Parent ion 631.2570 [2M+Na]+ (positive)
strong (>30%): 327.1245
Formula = C15H17FN4O2
Rdbe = 9
Instrument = Bruker timsTOF Pro 2
Collision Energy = stepped 20/40/60 eV
Ccs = 234.5
